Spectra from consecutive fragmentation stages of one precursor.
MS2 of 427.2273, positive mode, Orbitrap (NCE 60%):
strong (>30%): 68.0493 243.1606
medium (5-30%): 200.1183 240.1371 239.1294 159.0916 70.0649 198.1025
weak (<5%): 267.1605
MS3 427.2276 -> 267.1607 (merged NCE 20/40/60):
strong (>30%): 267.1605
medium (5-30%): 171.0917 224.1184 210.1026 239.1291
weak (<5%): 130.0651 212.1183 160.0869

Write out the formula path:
C22H31N6OS+ -(C6H12N2OS)-> C16H19N4+
Which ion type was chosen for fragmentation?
[M+H]+
Formula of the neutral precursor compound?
C22H30N6OS
Compound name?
Teneligliptin
Best-matching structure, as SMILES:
Cc1cc(N2CCN(C3CNC(C(=O)N4CCSC4)C3)CC2)n(-c2ccccc2)n1
